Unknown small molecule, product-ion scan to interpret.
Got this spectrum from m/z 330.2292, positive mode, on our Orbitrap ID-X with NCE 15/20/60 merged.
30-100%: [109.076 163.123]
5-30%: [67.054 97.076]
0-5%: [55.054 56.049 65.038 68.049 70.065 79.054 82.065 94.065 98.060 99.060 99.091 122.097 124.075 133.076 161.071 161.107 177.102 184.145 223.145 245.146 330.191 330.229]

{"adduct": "[M+H]+", "formula": "C18H27N5O", "smiles": "Cc1noc(C2CCN(Cc3cn(C)nc3C3CCCC3)CC2)n1"}
